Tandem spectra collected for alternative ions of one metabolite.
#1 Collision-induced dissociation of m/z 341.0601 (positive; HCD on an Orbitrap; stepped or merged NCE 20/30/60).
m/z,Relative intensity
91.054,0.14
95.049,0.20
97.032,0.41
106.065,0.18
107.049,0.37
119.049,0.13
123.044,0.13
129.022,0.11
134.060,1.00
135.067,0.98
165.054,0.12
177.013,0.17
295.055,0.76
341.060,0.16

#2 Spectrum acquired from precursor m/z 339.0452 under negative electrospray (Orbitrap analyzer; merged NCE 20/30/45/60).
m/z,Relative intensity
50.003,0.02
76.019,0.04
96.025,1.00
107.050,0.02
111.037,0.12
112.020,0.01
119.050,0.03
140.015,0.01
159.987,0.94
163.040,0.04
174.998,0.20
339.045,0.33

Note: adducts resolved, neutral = 340.0528 from 341.0601 as [M+H]+, 340.0525 from 339.0452 as [M-H]-.
{"formula": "C14H13FN2O5S", "fragments": "from the [M+H]+ precursor, 295.055 C13H12FN2O3S+, 135.067 C8H9NO+, 134.060 C8H8NO+, 107.049 C7H7O+, 95.049 C6H7O+", "smiles": "O=C(O)C(Cc1ccc(O)cc1)NS(=O)(=O)c1cncc(F)c1"}
